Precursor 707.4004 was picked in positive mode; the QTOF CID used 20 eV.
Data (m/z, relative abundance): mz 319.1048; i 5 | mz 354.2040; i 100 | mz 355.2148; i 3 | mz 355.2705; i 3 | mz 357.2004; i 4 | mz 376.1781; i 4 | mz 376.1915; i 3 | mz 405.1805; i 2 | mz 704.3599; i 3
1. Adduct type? [2M+H]+
2. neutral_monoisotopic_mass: 353.1951
3. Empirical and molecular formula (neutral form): C17H27N3O5
4. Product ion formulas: 354.2040 C17H28N3O5+
5. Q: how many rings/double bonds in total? 6
